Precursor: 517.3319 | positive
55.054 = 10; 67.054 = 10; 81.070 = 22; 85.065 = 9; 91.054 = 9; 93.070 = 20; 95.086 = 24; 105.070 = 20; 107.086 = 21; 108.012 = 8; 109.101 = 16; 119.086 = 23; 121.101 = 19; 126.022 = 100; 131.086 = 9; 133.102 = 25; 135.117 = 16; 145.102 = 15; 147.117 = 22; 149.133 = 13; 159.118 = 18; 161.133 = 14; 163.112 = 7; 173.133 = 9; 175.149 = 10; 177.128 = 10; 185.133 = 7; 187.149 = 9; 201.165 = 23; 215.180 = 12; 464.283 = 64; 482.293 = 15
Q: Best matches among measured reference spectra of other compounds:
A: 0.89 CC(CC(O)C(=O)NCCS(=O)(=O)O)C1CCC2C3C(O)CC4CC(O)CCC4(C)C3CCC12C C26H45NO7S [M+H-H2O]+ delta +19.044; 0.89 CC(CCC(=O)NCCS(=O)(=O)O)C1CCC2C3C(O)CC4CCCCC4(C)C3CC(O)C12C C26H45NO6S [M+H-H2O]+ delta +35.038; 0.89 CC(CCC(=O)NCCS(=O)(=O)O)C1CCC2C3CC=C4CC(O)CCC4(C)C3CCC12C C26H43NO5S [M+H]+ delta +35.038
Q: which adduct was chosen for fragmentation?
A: [M+NH4]+
Q: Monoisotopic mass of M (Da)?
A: 499.2968
Q: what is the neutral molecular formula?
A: C26H45NO6S
Q: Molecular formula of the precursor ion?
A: C26H49N2O6S+
Q: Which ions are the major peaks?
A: 464.283 C26H42NO4S+, 133.102 C10H13+, 126.022 C2H8NO3S+, 119.086 C9H11+, 95.086 C7H11+
Q: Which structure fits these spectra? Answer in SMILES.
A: S(=O)(=O)(O)CCNC(=O)CCC(C)C1CCC2C3C(O)CC4CC(O)CCC4(C)C3CCC12C
Q: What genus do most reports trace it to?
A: Homo
Q: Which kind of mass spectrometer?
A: Orbitrap ID-X
Q: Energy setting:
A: NCE 15/20/60 merged
